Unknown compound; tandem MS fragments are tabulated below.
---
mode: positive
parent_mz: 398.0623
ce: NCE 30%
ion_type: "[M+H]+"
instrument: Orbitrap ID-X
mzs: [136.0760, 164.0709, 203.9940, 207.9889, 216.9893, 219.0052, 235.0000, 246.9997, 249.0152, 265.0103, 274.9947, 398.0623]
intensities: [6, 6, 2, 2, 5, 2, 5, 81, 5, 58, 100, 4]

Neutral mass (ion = [M+H]+): 398.0623 - 1.0073 = 397.0550 Da.
Formula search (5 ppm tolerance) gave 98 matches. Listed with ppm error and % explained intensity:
C10H13ClFN7O7 +0.3 ppm, 100%
C19H15N3O3S2 -1.2 ppm, 100%
C12H17Cl2N5O6 -1.4 ppm, 100%
C15H12FN3O9 -1.8 ppm, 100%
C19H15N3O3S2 and C12H17Cl2N5O6 explain the fragments about equally well. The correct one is C19H15N3O3S2 (-1.2 ppm, RDBE 14).
Can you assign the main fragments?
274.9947 C12H7N2O2S2+, loss of C7H9NO
249.0152 C11H9N2OS2+, loss of C8H7NO2
246.9997 C11H7N2OS2+, loss of C8H9NO2
235.0000 C10H7N2OS2+, loss of C9H9NO2
216.9893 C10H5N2S2+, loss of C9H11NO3
164.0709 C9H10NO2+, loss of C10H6N2OS2
136.0760 C8H10NO+, loss of C11H6N2O2S2
Parts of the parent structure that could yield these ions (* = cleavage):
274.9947 *C(=O)Cn1cnc2scc(-c3cccs3)c2c1=O
249.0152 *Cn1cnc2scc(-c3cccs3)c2c1=O
246.9997 *Cn1cnc2scc(-c3cccs3)c2c1=O
235.0000 *n1cnc2scc(-c3cccs3)c2c1=O
Result: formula C19H15N3O3S2, SMILES COc1ccccc1NC(=O)Cn1cnc2scc(-c3cccs3)c2c1=O
